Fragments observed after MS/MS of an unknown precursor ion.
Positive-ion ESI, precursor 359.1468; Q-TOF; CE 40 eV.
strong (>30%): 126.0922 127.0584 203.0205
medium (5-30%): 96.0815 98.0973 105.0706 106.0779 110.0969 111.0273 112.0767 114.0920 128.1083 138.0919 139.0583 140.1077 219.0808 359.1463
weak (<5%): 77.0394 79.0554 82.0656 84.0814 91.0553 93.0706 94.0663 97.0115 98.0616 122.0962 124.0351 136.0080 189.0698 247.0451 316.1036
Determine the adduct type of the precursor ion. [M+H]+
State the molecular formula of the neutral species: C16H26N2O3S2
Deduced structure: C1(N2CCOC(CNS(=O)(=O)c3ccc(C(C)(C)C)s3)C2)CC1
